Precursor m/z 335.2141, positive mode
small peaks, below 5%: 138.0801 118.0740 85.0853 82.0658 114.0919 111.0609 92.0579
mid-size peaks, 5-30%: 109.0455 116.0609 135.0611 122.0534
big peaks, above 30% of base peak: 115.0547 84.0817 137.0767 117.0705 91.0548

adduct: [M+H]+
formula: C19H27FN2O2
smiles: Fc1ccc(C(C)NC(=O)N2CCCC(OC3CCC3)C2)cc1C
instrument: Bruker timsTOF Pro 2
collision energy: 60 eV
ccs: 178.8
